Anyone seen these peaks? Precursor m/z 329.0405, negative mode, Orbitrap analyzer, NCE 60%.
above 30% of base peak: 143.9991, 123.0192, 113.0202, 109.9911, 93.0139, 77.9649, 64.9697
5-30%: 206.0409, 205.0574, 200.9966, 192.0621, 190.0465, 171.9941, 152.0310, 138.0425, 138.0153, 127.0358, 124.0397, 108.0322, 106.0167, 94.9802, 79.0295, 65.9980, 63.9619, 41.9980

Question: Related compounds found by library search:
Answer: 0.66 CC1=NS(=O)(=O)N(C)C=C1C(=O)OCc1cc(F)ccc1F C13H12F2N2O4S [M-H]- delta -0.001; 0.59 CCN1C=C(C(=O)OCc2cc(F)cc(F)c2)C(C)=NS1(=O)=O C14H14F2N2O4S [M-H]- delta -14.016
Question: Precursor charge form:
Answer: [M-H]-
Question: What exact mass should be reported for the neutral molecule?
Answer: 330.0486
Question: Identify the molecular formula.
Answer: C13H12F2N2O4S
Question: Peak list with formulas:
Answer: 205.0574 C11H7F2N2-, 200.9966 C6H5N2O4S-, 127.0358 C7H5F2-, 113.0202 C6H3F2-, 93.0139 C6H2F-, 77.9649 NO2S-, 64.9697 HO2S-, 63.9619 O2S-
Question: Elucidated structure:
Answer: COC(=O)C1=CN(Cc2cc(F)cc(F)c2)S(=O)(=O)N=C1C
